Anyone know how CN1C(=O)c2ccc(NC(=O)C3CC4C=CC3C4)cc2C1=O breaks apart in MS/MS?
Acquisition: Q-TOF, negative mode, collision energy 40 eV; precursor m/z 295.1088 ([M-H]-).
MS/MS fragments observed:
S (> 30 %) | 229.062	175.051
M (5–30 %) | 214.038	176.035
W (≤ 5 %) | 160.028	199.051	201.031	227.046
Collision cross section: 184.9
